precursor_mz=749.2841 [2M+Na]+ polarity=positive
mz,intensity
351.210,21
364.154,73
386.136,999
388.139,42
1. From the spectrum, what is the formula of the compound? C22H21NO4
2. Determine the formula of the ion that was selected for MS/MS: C44H42N2NaO8+
3. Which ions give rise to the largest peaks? 386.136 C22H21NNaO4+
4. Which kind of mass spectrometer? Bruker timsTOF Pro 2
5. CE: 20/40/60 eV combined
6. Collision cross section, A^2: 281.2
